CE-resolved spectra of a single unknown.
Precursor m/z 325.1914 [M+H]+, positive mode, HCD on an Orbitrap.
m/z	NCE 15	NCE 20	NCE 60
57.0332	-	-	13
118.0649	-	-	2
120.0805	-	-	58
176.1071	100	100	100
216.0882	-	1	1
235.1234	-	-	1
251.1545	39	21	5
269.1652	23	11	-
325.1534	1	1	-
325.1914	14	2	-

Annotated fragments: 269.1652 C17H21N2O+; 251.1545 C17H19N2+; 176.1071 C11H14NO+; 120.0805 C8H10N+; 57.0332 C3H5O+. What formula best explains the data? C20H24N2O2. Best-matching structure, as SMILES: CCC(=O)N(CCN(C(=O)CC)c1ccccc1)c1ccccc1.
